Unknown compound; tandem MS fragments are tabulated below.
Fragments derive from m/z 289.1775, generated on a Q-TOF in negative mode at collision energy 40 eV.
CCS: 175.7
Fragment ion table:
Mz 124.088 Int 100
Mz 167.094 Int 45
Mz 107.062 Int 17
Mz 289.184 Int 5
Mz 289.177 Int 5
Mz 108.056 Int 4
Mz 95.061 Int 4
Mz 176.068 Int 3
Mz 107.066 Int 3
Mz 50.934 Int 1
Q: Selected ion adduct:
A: [M-H]-
Q: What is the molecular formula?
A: C14H22N6O
Q: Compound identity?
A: 3-(2-aminopropan-2-yl)-N-[1-(1-ethyl-1H-imidazol-2-yl)ethyl]-1H-pyrazole-5-carboxamide
Q: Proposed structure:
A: CCn1ccnc1C(C)NC(=O)c1cc(C(C)(C)N)n[nH]1
